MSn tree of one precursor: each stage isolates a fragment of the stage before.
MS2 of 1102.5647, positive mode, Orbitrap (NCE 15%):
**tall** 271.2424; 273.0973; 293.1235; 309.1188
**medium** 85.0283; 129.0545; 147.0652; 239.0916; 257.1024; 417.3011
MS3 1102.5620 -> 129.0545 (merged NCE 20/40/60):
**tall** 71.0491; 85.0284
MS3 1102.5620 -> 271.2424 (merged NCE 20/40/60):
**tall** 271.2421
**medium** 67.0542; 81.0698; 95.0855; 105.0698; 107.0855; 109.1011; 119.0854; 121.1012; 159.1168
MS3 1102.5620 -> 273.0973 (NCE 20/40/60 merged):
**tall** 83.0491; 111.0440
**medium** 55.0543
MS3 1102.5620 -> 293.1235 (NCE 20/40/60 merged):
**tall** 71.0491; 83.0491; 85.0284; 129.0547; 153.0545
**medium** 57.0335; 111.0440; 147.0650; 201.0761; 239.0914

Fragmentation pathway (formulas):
C50H88NO25+ -(C44H79NO22)-> C6H9O3+
C50H88NO25+ -(C38H71NO18)-> C12H17O7+
C50H88NO25+ -(C38H67NO17)-> C12H21O8+
1. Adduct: [M+NH4]+
2. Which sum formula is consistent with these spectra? C50H84O25
3. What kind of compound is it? Prenol lipids / Terpene glycosides
4. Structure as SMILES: C=CC(C)(CCC=C(C)CCC=C(C)CCC=C(C)COC1OC(C)C(O)C(OC2OC(COC3OC(C)C(O)C(O)C3O)C(O)C(O)C2O)C1O)OC1OC(CO)C(O)C(O)C1OC1OC(CO)C(O)C(O)C1O
5. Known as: Capsianoside ii
6. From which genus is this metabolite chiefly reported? Capsicum
